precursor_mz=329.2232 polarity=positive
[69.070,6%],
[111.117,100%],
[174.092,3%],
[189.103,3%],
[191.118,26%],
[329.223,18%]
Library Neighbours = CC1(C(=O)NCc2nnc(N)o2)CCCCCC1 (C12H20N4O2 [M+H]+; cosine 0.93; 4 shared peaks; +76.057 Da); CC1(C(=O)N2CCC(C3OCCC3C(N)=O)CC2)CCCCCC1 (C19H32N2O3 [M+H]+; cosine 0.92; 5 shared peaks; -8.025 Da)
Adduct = [M+H]+
Formula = C20H28N2O2
Fragments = 191.118 C11H15N2O+, 111.117 C8H15+, 69.070 C5H9+
Smiles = CC1(C(=O)N2CC(C(N)=O)C(c3ccccc3)C2)CCCCCC1
Instrument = Bruker timsTOF Pro 2
Collision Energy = 20 eV
Ccs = 180.2
